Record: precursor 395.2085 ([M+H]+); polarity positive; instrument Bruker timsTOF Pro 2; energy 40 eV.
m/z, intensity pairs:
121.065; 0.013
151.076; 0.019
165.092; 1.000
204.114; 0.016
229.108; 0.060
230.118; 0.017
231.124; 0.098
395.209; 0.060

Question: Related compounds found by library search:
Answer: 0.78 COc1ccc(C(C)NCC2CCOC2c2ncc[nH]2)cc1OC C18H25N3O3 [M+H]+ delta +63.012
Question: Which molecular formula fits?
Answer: C22H26N4O3
Question: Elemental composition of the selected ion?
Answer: C22H27N4O3+
Question: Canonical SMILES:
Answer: Cc1cc(OC)c(OC)cc1CN(C)c1ccc(-c2nc(C)c(C)c(=O)[nH]2)cn1
